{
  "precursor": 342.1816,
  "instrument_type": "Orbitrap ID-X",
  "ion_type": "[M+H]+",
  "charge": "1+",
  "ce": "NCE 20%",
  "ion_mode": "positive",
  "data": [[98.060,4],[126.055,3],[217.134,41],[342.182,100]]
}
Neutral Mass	341.1739
Formula	C19H23N3O3
Precursor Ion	C19H24N3O3+
Fragments	217.134 C13H17N2O+, 126.055 C6H8NO2+, 98.060 C5H8NO+
Rdbe	10
Class	Carboxylic acids and derivatives / Amino acids, peptides, and analogues
Name	Coluracetam
Smiles	Cc1oc2nc3c(c(NC(=O)CN4CCCC4=O)c2c1C)CCCC3
